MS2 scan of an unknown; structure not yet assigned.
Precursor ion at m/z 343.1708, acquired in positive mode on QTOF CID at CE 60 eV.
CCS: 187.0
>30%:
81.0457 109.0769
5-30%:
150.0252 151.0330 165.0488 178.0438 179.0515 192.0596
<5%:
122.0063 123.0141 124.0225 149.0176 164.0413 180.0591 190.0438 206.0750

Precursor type [M+H]+; M(neutral) = 343.1708 - 1.0073 = 342.1635 Da.
53 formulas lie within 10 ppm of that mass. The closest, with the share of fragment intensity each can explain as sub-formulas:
C14H23FN6OS -0.8 ppm, 100%
C17H22N6S +2.5 ppm, 100%
C14H26N6S2 -7.3 ppm, 99%
Tie-break: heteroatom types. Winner C17H22N6S (+2.5 ppm, RDBE 10); runner-up C14H23FN6OS needs more element kinds.
Consistent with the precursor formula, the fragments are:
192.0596 C9H10N3S+, loss of C8H13N3
179.0515 C8H9N3S+, loss of C9H14N3
178.0438 C8H8N3S+, loss of C9H15N3
151.0330 C7H7N2S+, loss of C10H16N4
150.0252 C7H6N2S+, loss of C10H17N4
109.0769 C6H9N2+, loss of C11H14N4S
81.0457 C4H5N2+, loss of C13H18N4S
Bond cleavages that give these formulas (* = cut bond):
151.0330 *c1ncnc2sc(C)cc12
150.0252 *c1ncnc2sc(C)cc12
109.0769 *Cc1cnn(CC)c1
Confirmed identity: 1-[(1-ethyl-1H-pyrazol-4-yl)methyl]-4-{6-methylthieno[2,3-d]pyrimidin-4-yl}piperazine, C17H22N6S, CCn1cc(CN2CCN(c3ncnc4sc(C)cc34)CC2)cn1
